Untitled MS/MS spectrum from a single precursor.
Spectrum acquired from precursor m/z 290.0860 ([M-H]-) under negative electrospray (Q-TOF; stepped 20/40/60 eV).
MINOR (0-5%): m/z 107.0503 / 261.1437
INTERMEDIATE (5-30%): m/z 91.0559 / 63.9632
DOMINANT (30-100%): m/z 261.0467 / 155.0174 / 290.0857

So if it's [M-H]-, the molecule itself is 290.0860 + 1.0073 = 291.0933 Da.
Accurate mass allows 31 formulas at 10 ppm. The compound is C15H17NO3S (+1.2 ppm, 8 rings plus double bonds).
Key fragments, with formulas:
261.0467 C13H11NO3S-, loss of C2H5
155.0174 C7H7O2S-, loss of C8H9NO
107.0503 C7H7O-, loss of C8H9NO2S
91.0559 C7H7-, loss of C8H9NO3S
63.9632 O2S-, loss of C15H16NO
Product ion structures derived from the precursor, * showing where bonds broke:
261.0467 *Oc1ccc(NS(=O)(=O)c2cccc(C)c2)cc1
155.0174 *S(=O)(=O)c1cccc(C)c1
107.0503 *COc1ccc(*)cc1
91.0559 *c1cccc(C)c1
Formula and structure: C15H17NO3S; CCOc1ccc(NS(=O)(=O)c2cccc(C)c2)cc1
